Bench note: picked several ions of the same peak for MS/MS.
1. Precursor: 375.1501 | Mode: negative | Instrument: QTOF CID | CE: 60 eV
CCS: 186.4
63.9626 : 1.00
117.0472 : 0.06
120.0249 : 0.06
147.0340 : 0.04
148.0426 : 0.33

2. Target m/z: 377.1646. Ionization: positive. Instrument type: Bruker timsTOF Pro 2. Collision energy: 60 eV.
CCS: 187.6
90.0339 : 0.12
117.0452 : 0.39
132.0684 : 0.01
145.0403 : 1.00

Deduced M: 376.1574 from 375.1501 as [M-H]-, 376.1573 from 377.1646 as [M+H]+.
Q: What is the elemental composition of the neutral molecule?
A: C18H24N4O3S
Q: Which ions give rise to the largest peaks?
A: from the [M+H]+ precursor, 145.0403 C8H5N2O+, 117.0452 C7H5N2+, 90.0339 C6H4N+
Q: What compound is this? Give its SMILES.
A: O=C(c1cn2ccccc2n1)N1CCCC(S(=O)(=O)NC2CCCC2)C1
